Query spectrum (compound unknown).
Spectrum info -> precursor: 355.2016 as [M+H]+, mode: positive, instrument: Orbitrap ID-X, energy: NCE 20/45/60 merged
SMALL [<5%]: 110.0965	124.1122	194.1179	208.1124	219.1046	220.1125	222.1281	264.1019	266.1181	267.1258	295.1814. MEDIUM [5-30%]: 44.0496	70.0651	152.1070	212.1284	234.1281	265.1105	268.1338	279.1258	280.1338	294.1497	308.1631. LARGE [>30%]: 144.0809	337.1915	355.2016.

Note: [M+H]+ assumed; M = 355.2016 - 1.0073 = 354.1943 Da.
The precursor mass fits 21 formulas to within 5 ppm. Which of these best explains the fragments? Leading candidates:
C21H26N2O3 -0.1 ppm, 93%
C16H27ClN6O +2.4 ppm, 78%
C14H23FN8O2 +4.3 ppm, 82%
Result: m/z 212.1284 explained (C11H18NO3+, C21H26N2O3); not explained (C14H23FN8O2).
Highest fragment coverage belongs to C21H26N2O3, which deviates by -0.1 ppm and has RDBE 10.
So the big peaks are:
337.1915 C21H25N2O2+, loss of water (H2O)
294.1497 C19H20NO2+, loss of C2H7NO
280.1338 C18H18NO2+, loss of C3H9NO
212.1284 C11H18NO3+, loss of C10H9N
144.0809 C10H10N+, loss of C11H17NO3
Rough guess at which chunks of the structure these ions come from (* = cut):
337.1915 *C1(C(=O)OC)CC2(CC)CCCN3CCc4c(n1c1ccccc41)C32
Compound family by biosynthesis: Alkaloids / Tryptophan alkaloids / Aspidosperma-Iboga hybrid type (Vinca alkaloids)
Structure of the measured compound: vincamine, C21H26N2O3, CCC12CCCN3CCc4c(n(c5ccccc45)C(O)(C(=O)OC)C1)C32.
